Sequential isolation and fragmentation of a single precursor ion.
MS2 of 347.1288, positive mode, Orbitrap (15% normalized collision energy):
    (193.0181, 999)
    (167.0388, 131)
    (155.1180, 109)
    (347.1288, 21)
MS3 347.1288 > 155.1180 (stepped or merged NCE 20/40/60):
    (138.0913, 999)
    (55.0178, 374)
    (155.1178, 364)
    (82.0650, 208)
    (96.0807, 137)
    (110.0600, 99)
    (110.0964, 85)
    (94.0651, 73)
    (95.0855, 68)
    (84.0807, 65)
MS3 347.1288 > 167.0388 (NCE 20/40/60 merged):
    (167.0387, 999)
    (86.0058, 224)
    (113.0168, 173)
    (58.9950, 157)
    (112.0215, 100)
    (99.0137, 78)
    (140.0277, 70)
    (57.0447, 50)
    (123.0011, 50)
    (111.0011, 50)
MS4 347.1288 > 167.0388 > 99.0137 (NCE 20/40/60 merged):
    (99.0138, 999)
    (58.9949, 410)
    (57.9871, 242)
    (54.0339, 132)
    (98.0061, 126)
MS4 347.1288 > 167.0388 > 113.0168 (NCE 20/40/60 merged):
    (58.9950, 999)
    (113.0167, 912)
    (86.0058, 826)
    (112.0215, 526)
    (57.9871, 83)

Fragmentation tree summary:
C15H19N6O2S+ -(C7H4N4OS)-> C8H15N2O+
C15H19N6O2S+ -(C9H12N2O2)-> C6H7N4S+ -(C2H2N2)-> C4H5N2S+
ADDUCT: [M+H]+
FORMULA: C15H18N6O2S
SMILES: O=C1CCC(NC(=O)Nc2cn[nH]c2-c2nccs2)C2(CCC2)N1
